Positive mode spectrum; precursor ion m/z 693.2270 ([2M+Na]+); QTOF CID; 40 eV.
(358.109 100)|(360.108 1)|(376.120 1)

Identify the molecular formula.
C17H21NO4S
Assign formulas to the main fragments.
358.109 C17H21NNaO4S+
